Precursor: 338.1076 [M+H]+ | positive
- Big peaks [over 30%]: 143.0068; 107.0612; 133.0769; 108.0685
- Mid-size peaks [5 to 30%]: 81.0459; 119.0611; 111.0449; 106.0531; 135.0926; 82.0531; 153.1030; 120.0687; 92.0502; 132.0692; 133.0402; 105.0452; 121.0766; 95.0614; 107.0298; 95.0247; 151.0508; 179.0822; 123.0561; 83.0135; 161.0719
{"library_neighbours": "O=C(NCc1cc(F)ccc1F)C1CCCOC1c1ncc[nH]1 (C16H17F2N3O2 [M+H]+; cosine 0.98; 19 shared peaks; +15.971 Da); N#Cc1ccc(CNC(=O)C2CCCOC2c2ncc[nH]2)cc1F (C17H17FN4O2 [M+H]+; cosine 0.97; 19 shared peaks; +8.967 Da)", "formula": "C16H17ClFN3O2", "fragments": "143.0068 C7H5ClF+, 111.0449 C6H7O2+, 108.0685 C6H8N2+", "groups": "amide, benzene ring, imidazole, aryl fluoride, aryl chloride", "smiles": "O=C(NCc1c(F)cccc1Cl)C1CCCOC1c1ncc[nH]1", "instrument": "Bruker timsTOF Pro 2", "collision_energy": "60 eV", "ccs": "175.8"}
